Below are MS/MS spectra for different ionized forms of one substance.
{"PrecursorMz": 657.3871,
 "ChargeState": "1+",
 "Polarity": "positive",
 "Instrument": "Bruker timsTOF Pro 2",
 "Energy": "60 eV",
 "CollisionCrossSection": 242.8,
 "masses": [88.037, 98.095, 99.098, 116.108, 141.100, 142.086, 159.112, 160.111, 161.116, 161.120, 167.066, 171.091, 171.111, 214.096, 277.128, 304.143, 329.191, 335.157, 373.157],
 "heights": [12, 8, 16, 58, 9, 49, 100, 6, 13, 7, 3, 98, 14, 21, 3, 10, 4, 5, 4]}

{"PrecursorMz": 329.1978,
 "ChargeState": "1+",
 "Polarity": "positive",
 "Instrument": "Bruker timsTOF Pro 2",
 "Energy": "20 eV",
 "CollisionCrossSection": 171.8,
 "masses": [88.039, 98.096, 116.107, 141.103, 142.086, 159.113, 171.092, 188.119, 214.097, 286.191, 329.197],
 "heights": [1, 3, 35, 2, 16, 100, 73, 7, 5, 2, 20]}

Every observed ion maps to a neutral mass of 328.1899 from 657.3871 as [2M+H]+; 328.1905 from 329.1978 as [M+H]+.
Question: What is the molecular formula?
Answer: C18H24N4O2
Question: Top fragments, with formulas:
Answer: from the [M+H]+ precursor, 188.119 C11H14N3+; 171.092 C11H11N2+; 159.113 C7H15N2O2+; 142.086 C7H12NO2+; 116.107 C6H14NO+
Question: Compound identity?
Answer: 3-(hydroxymethyl)-N-{1-[3-(1H-pyrazol-1-yl)phenyl]ethyl}piperidine-1-carboxamide
Question: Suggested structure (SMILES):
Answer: CC(NC(=O)N1CCCC(CO)C1)c1cccc(-n2cccn2)c1
